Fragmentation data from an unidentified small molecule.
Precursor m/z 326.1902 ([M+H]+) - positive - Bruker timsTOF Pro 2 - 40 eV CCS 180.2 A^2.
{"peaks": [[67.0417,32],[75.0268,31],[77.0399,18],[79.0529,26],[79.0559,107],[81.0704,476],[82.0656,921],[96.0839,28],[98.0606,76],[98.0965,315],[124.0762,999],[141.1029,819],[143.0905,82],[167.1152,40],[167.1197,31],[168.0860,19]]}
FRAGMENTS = 143.0905 C8H15S+, 141.1029 C7H13N2O+, 124.0762 C7H10NO+, 98.0965 C6H12N+, 98.0606 C5H8NO+, 82.0656 C5H8N+, 81.0704 C6H9+, 67.0417 C4H5N+
FORMULA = C16H27N3O2S
GROUPS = urea, thioether
NAME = 3-[1-(3,5-dimethyl-1,2-oxazol-4-yl)ethyl]-1-[3-(ethylsulfanyl)cyclohexyl]urea
SMILES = CCSC1CCCC(NC(=O)NC(C)c2c(C)noc2C)C1
